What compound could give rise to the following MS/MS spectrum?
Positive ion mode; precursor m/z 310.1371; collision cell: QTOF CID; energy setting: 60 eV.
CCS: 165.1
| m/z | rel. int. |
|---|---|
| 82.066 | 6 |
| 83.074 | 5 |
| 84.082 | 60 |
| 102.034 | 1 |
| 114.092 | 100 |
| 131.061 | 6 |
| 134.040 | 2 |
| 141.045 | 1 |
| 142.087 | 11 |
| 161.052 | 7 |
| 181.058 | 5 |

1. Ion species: [M+H]+
2. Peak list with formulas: 142.087 C7H12NO2+; 114.092 C6H12NO+; 84.082 C5H10N+
3. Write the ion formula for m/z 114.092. C6H12NO+
4. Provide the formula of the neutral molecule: C15H17F2N3O2
5. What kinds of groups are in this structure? ester, methoxy, tertiary amine, benzene ring, pyrrolidine, imidazole
6. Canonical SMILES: COC(=O)C1CCCN1Cc1nc2ccccc2n1C(F)F
